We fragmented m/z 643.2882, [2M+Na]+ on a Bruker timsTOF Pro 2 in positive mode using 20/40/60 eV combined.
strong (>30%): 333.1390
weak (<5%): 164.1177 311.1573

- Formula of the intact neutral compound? C16H20F2N2O2
